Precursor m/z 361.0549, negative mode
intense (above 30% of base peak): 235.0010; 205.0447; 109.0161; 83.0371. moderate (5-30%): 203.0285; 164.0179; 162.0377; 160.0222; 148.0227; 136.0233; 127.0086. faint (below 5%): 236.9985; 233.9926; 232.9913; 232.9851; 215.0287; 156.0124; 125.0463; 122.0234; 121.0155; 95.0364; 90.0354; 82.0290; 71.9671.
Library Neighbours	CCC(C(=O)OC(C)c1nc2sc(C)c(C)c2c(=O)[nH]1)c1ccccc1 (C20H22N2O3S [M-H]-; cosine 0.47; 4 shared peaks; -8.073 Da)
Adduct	[M-H]-
Candidate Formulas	C14H14N6O2S2 (+0.6 ppm), C11H15FN6O3S2 (-2.6 ppm), C11H21ClFN2O4PS (-2.9 ppm); 156 CHNOPSFCl formulas within 10 ppm
Formula	C14H14N6O2S2
Fragments	235.0010 C10H7N2OS2-; 205.0447 C10H9N2OS-; 203.0285 C10H7N2OS-; 109.0161 C3HN4O-; 83.0371 C2H3N4-
Smiles	c1(CSCC(=O)Nc2nnc[nH]2)nc2sc3c(c2c(=O)[nH]1)CCC3
Instrument	Bruker timsTOF Pro 2
Collision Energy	60 eV
Ccs	182.5
